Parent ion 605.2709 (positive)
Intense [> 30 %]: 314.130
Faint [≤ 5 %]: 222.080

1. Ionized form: [2M+Na]+
2. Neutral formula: C15H21N3OS
3. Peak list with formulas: 314.130 C15H21N3NaOS+
4. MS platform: Bruker timsTOF Pro 2
5. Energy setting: 20 eV
6. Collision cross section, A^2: 241.3
